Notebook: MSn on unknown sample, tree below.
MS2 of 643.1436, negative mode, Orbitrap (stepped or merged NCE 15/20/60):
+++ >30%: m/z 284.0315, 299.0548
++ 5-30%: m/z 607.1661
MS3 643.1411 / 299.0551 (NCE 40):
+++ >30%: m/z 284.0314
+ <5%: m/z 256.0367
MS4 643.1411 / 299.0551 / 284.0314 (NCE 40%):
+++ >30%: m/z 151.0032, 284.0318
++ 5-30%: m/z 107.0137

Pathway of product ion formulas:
C28H32ClO15-, minus C12H21ClO9 gives C16H11O6-, minus CH3 gives C15H8O6-
ADDUCT: [M+Cl]-
FORMULA: C28H32O15
CLASS: Flavonoid glycosides
NP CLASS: Shikimates and Phenylpropanoids / Flavonoids / Flavones
SMILES: COc1ccc(-c2cc(=O)c3c(O)cc(OC4OC(COC5OC(C)C(O)C(O)C5O)C(O)C(O)C4O)cc3o2)cc1O
NAME: diosmin
REPORTED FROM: Citrus reticulata, Citrus deliciosa, Pratia nummularia and 18 more
